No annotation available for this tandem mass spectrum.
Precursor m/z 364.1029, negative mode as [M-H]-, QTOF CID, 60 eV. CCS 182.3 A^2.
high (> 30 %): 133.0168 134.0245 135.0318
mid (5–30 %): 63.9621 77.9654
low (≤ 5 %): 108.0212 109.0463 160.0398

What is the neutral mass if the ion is [M-H]-? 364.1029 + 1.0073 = 365.1102 Da.
formula_candidates=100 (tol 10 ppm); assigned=C18H20FNO4S; error=+1.3 ppm; rdbe=9
Candidate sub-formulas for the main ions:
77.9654 NO2S-, loss of C18H19FO2
63.9621 O2S-, loss of C18H19FNO2
Which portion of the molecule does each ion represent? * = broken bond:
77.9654 *NS(*)(=O)=O
ID: CCOc1ccc2c(c1)C(NS(=O)(=O)Cc1ccc(F)cc1)CCO2  FORMULA: C18H20FNO4S
